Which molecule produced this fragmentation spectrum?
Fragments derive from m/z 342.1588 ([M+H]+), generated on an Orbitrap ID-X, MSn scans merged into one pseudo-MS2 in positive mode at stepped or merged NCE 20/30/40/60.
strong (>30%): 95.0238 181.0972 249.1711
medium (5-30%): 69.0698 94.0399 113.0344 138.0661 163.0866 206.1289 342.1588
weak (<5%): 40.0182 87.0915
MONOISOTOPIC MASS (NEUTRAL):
341.1522
Elemental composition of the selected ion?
C14H24N5O3S+
Annotated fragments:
249.1711 C13H21N4O+; 206.1289 C11H16N3O+; 163.0866 C9H11N2O+; 138.0661 C6H8N3O+; 95.0238 C4H3N2O+; 94.0399 C4H4N3+; 69.0698 C5H9+
Which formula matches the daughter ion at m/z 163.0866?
C9H11N2O+
Seeing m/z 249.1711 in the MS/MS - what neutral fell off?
CH3NO2S
Determine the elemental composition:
C14H23N5O3S
Hydrogen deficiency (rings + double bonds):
6
Functional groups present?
amide; sulfonamide; piperazine; pyrazole
Structure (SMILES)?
CNS(=O)(=O)N1CCN(C(=O)c2ccn(C3CCCC3)n2)CC1
